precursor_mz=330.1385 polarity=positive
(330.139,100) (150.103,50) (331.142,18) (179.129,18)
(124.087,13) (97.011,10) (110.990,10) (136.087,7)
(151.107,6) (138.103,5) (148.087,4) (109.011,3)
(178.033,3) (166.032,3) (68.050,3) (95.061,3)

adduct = [M+H]+
candidate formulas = C16H19N5OS (+0.6 ppm), C11H23NO10 (-3.0 ppm), C11H14F3N9 (-3.7 ppm), C13H25F2NO2S2 (+5.3 ppm), C13H20ClF4N3 (+9.2 ppm); 44 CHNOPSFCl formulas within 10 ppm
formula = C16H19N5OS
fragments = 179.129 C9H15N4+; 178.033 C9H8NOS+; 150.103 C8H12N3+; 148.087 C8H10N3+; 138.103 C7H12N3+; 136.087 C7H10N3+; 124.087 C6H10N3+
smiles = CCc1nc2n(n1)CC(NCc1cc(-c3cccs3)on1)CC2
instrument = Bruker timsTOF Pro 2
collision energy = 20/40/60 eV combined
ccs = 176.8
